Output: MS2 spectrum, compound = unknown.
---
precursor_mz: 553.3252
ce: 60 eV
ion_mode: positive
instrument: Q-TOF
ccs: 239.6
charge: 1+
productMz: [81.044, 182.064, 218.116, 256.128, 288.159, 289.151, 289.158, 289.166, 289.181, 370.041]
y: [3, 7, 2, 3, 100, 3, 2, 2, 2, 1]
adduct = [2M+Na]+
formula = C15H23NO3
smiles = C1CCC(N(CC(=O)OC)C(=O)CC2C=CCC2)C1
